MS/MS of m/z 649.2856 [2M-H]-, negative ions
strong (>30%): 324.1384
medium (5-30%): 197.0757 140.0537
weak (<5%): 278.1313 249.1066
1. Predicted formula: C15H23N3O3S
2. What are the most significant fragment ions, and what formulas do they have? 324.1384 C15H22N3O3S-, 249.1066 C13H17N2OS-, 197.0757 C9H13N2OS-, 140.0537 C7H10NS-
3. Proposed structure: CC(C)Cc1nc(C(=O)N2CCC(C)(NCC(=O)O)C2)cs1
4. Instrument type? Bruker timsTOF Pro 2
5. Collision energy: 60 eV
6. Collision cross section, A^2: 244.3
